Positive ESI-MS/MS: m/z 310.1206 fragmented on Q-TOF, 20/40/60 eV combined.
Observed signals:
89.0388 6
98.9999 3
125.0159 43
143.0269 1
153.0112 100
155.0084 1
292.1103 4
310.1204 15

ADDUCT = [M+H]+
FORMULA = C16H20ClNO3
SMILES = Cc1cc(Cl)cc(C(=O)N2CCCC(CCC(=O)O)C2)c1
